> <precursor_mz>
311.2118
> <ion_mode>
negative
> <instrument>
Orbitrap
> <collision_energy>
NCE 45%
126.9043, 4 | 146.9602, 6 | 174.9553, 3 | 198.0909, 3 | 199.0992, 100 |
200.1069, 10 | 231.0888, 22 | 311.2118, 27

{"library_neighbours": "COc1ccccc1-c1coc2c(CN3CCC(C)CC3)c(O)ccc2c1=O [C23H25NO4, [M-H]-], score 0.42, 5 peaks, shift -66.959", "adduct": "[M-H]-", "formula": "C20H28N2O", "fragments": "200.1069 C13H14NO-, 199.0992 C13H13NO-, 198.0909 C13H12NO-", "smiles": "CCc1ccc2[nH]c(C)c(CN3CCCCC3CC)c(=O)c2c1", "name": "6-ethyl-3-[(2-ethyl-1-piperidinyl)methyl]-2-methyl-4-quinolinol"}
